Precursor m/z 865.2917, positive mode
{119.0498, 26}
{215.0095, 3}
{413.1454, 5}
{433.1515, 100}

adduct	[2M+H]+
formula	C21H22F2N4O2S
rdbe	12
smiles	c1(C(=O)N2CCC(NC(=O)c3cc4c(C(F)F)nn(C)c4s3)CC2)ccc(C)cc1
instrument	Bruker timsTOF Pro 2
collision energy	stepped 20/40/60 eV
ccs	283.1
